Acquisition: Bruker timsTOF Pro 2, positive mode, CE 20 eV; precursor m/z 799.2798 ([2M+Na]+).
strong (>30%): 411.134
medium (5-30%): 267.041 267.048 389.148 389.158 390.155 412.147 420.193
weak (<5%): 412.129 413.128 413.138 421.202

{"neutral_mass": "388.1457", "formula": "C20H24N2O4S", "smiles": "CC(NS(=O)(=O)c1ccc(NC(=O)c2ccco2)cc1)C1CC2CCC1C2"}
